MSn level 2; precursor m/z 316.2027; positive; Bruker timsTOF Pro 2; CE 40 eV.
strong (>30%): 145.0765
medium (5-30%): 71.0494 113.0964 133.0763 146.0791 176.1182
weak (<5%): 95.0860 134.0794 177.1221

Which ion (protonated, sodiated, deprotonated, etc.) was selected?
[M+H]+
Formula:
C18H25N3O2
Please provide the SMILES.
C(C)C1OCCCC1C(=O)N(C)Cc1nc2ccccc2n1C
